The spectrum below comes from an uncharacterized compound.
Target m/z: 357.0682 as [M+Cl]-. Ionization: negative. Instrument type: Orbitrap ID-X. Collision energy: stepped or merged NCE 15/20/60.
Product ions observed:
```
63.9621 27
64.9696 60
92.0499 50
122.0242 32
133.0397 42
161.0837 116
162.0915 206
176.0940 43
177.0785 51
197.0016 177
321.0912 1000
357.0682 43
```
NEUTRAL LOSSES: ClH (hydrogen chloride) to 321.0912
FORMULA: C15H18N2O4S
SMILES: CCCC(=O)Nc1ccc(S(=O)(=O)NCc2ccco2)cc1
